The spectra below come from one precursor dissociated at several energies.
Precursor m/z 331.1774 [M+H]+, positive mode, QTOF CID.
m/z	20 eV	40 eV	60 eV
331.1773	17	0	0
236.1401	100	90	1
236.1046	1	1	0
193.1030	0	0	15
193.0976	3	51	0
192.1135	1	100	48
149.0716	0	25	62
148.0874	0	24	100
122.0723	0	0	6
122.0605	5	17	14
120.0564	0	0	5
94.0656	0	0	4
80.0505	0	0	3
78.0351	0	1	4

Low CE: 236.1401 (C12H18N3O2+) most intense. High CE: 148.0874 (C8H10N3+) most intense.
{"fragments": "236.1401 C12H18N3O2+, 193.0976 C10H13N2O2+, 192.1135 C10H14N3O+, 149.0716 C8H9N2O+, 148.0874 C8H10N3+, 122.0605 C7H8NO+", "formula": "C17H22N4O3", "smiles": "CC1Cc2c(C(=O)NCCn3ccccc3=O)nn(C)c2C(C)O1"}
